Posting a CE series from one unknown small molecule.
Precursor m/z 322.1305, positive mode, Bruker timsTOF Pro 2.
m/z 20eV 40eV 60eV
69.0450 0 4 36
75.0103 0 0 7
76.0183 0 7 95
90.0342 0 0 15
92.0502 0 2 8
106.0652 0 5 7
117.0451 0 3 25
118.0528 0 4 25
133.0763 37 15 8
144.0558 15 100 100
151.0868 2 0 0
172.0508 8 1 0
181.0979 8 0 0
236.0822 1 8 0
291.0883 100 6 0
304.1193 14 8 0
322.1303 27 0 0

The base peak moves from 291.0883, C16H11N4O2+, at the lowest energy to 144.0558, C8H6N3+, at the highest.
What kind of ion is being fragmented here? [M+H]+. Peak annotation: 304.1193 C17H14N5O+, 291.0883 C16H11N4O2+, 144.0558 C8H6N3+, 133.0763 C8H9N2+, 118.0528 C7H6N2+, 117.0451 C7H5N2+, 90.0342 C6H4N+, 76.0183 C5H2N+. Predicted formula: C17H15N5O2. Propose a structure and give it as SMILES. CNC(=O)c1cccc(NC(=O)c2cc(-n3cccn3)ccn2)c1.
